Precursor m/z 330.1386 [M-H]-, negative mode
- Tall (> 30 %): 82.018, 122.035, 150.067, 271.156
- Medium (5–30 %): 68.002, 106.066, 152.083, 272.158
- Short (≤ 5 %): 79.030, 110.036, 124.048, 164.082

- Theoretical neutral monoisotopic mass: 331.1467
- Based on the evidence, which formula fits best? C16H21N5OS
- Give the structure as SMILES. C(C1CCCN1CC(=O)Nc1nncs1)N(C)c1ccccc1
- Instrument: Bruker timsTOF Pro 2
- Collision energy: 60 eV
- CCS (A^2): 181.2
